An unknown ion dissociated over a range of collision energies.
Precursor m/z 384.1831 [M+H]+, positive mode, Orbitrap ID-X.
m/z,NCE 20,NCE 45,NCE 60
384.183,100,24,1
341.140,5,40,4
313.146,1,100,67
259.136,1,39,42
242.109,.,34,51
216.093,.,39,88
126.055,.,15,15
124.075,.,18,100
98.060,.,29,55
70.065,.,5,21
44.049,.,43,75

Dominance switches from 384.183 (C20H23FN5O2+) to 124.075 (C7H10NO+) across the collision energy range.
{"fragments": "341.140 C18H18FN4O2+; 313.146 C17H18FN4O+; 259.136 C14H16FN4+; 242.109 C14H13FN3+; 216.093 C12H11FN3+; 126.055 C6H8NO2+; 124.075 C7H10NO+; 98.060 C5H8NO+", "formula": "C20H22FN5O2", "smiles": "CN1CC(C(=O)N2CCN(c3ncnc(-c4ccccc4)c3F)CC2)CC1=O"}
